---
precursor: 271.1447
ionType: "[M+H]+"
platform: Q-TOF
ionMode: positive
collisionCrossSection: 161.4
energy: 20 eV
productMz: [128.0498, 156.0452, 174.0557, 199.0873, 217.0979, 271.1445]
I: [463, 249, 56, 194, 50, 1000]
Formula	C16H18N2O2
Smiles	CCC1COCCN1C(=O)c1nccc2ccccc12
Name	1-(3-ethylmorpholine-4-carbonyl)isoquinoline
